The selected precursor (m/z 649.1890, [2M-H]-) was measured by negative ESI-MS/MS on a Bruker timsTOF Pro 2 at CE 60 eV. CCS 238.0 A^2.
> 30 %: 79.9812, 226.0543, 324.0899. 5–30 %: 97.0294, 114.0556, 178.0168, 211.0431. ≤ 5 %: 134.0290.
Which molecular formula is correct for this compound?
C15H19NO5S
Elemental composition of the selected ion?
C30H37N2O10S2-
Fragment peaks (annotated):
324.0899 C15H18NO5S-; 226.0543 C10H12NO3S-; 211.0431 C10H11O3S-; 114.0556 C5H8NO2-; 79.9812 H2NO2S-
Connectivity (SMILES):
O=C(O)C1CC(NS(=O)(=O)CCc2ccc3c(c2)CCO3)C1
